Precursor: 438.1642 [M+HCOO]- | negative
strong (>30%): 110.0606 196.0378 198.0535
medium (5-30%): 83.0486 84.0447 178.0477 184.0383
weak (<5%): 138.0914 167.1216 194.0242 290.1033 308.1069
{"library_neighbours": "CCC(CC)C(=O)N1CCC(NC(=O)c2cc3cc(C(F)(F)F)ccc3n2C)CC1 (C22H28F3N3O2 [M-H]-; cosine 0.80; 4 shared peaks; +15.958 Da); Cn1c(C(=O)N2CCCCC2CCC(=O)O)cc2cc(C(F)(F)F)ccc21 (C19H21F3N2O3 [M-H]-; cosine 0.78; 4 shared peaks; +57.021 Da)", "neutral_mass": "393.1664", "formula": "C20H22F3N3O2", "fragments": "198.0535 C10H7F3N-, 196.0378 C10H5F3N-, 184.0383 C9H5F3N-, 110.0606 C6H8NO-, 84.0447 C4H6NO-", "name": "N-{1-[1-methyl-5-(trifluoromethyl)-1H-indole-2-carbonyl]piperidin-4-yl}cyclopropanecarboxamide", "smiles": "Cn1c(C(=O)N2CCC(NC(=O)C3CC3)CC2)cc2cc(C(F)(F)F)ccc21", "instrument": "Bruker timsTOF Pro 2", "collision_energy": "60 eV", "ccs": "206.8"}
